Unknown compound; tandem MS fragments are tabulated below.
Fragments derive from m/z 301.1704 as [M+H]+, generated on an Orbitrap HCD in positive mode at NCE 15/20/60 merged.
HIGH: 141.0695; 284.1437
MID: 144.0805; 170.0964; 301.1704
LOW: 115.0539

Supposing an [M+H]+ ion, M works out to 301.1704 - 1.0073 = 300.1631 Da.
5 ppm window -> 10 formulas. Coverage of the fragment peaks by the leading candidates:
C8H19F3N8O -0.9 ppm, 100%
C21H20N2 +1.6 ppm, 100%
C11H18F2N8 +2.9 ppm, 100%
Tied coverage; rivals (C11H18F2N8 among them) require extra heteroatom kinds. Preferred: C21H20N2, +1.6 ppm, RDBE 13.
Top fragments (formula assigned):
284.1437 C21H18N+, loss of ammonia (H3N)
170.0964 C12H12N+, loss of C9H9N
144.0805 C10H10N+, loss of C11H11N
141.0695 C11H9+, loss of C10H12N2
115.0539 C9H7+, loss of C12H14N2
Molecule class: Naphthalenes
Spectrum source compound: c1cccc2c(CNCCc3c[nH]c4ccccc34)cccc12, C21H20N2.
